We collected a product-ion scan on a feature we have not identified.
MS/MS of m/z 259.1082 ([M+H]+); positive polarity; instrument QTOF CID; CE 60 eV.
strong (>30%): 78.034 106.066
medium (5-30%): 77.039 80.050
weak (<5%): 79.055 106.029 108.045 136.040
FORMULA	C14H14N2O3
SMILES	c1ccnc(C(C)OC(=O)c2cccnc2OC)c1
